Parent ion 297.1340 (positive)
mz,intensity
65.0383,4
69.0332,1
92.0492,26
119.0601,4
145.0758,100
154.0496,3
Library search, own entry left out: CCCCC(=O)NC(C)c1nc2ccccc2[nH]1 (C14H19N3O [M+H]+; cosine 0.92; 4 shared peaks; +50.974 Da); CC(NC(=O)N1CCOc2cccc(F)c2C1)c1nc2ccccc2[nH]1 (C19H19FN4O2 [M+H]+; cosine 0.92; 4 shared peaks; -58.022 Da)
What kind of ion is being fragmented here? [M+H]+
What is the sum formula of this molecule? C16H16N4O2
Annotate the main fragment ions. 145.0758 C9H9N2+, 119.0601 C7H7N2+, 92.0492 C6H6N+
Substructure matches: amide; benzene ring; imidazole
Annotated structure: [nH]1c(C(C)NC(=O)c2cc(C3CC3)on2)nc2ccccc12
Instrument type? Orbitrap ID-X
Collision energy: NCE 60%
